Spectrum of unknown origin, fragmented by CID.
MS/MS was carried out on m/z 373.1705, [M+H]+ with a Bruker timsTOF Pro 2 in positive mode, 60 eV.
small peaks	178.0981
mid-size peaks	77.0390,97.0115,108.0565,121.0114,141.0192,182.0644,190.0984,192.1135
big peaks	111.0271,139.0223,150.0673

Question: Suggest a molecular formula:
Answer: C19H24N4O2S
Question: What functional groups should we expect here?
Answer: amide, aniline nitrogen, morpholine, pyrrolidine, thiophene, pyrimidine
Question: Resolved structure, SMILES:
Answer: CCc1ccsc1C(=O)N1CCOC(c2ccnc(N3CCCC3)n2)C1
